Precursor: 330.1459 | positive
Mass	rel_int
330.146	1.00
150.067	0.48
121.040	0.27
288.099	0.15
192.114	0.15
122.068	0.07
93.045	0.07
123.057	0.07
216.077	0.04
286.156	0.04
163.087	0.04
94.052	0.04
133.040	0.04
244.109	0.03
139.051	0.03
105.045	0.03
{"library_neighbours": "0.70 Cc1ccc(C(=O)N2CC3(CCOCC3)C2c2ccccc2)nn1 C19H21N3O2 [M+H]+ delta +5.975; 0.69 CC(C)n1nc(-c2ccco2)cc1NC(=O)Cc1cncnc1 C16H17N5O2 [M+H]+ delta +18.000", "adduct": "[M+H]+", "neutral_mass": "329.1376", "candidate_formulas": "C16H24ClNO4 (-2.3 ppm), C17H19N3O4 (+3.2 ppm), C12H25FNO6P (-5.3 ppm), C14H23N3O4S (-7.0 ppm), C12H17F2N7O2 (-7.8 ppm); 47 CHNOPSFCl formulas within 10 ppm", "formula": "C17H19N3O4", "fragments": "288.099 C14H14N3O4+, 150.067 C7H8N3O+, 121.040 C6H5N2O+", "smiles": "CC(C)Nc1ccc(C(=O)N2CCc3occc3C2C(=O)O)cn1", "instrument": "Bruker timsTOF Pro 2", "collision_energy": "stepped 20/40/60 eV"}
